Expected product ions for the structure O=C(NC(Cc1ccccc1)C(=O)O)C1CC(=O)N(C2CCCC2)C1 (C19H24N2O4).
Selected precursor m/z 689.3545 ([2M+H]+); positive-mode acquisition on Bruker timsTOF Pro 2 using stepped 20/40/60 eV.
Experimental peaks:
> 30 %: 345.182 [C19H25N2O4+] | 5–30 %: 277.119 [C14H17N2O4+], 231.114 [C13H15N2O2+], 98.097 [C6H12N+] | ≤ 5 %: 689.357, 299.176 [C18H23N2O2+], 248.093 [C13H14NO4+], 230.082 [C13H12NO3+], 202.087 [C12H12NO2+], 120.081 [C8H10N+]
